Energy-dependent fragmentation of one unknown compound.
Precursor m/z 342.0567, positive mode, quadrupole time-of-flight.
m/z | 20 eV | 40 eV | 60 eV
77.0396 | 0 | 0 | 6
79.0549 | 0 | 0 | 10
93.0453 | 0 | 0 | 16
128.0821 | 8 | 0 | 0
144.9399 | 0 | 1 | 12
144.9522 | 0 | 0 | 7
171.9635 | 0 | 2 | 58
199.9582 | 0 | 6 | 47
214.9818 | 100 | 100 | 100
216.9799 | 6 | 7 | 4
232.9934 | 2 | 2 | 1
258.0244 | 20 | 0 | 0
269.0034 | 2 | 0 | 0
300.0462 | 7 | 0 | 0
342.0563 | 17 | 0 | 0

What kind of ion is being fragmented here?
[M+H]+
What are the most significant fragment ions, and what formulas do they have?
258.0244 C9H13BrN3O+; 214.9818 C7H8BrN2O+; 171.9635 C5H5BrN2+; 144.9399 C3H2BrN2+
What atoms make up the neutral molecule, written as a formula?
C12H16BrN5O2
Structure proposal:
Cc1nc(CN(C)C(=O)c2[nH]nc(C(C)C)c2Br)no1
